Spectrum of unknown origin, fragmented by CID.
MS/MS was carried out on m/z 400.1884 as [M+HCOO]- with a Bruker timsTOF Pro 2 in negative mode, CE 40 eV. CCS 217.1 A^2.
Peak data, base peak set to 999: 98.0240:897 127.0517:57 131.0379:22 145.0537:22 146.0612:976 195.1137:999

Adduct [M+HCOO]- -> M = 400.1884 - 44.9982 = 355.1902 Da
Note: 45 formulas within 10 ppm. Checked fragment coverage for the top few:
C20H25N3O3 +1.7 ppm, 100%
C18H22FN7 -5.3 ppm, 100%
C16H21N9O +9.3 ppm, 100%
Equal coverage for C20H25N3O3 and C18H22FN7 in the MS/MS; the formula we report is C20H25N3O3 (+1.7 ppm, RDBE 10).
So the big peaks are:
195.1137 C10H15N2O2-, loss of C11H11NO3
146.0612 C9H8NO-, loss of C12H18N2O4
127.0517 C5H7N2O2-, loss of C16H19NO3
98.0240 C4H4NO2-, loss of C17H22N2O3
The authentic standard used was 1-cyclopentyl-N-[2-(4-methyl-1,3-benzoxazol-2-yl)ethyl]-5-oxopyrrolidine-3-carboxamide, C20H25N3O3, SMILES Cc1cccc2oc(CCNC(=O)C3CC(=O)N(C4CCCC4)C3)nc12.
